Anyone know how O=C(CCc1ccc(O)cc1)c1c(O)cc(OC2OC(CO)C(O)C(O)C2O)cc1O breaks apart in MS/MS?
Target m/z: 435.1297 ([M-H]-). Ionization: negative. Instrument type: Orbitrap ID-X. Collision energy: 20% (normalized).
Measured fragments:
273.0759 100 C15H13O5-
297.0757 24 C17H13O5-
435.1281 10 C21H23O10-
315.0864 5 C17H15O6-
327.0862 3 C18H15O6-
167.0347 2 C8H7O4-
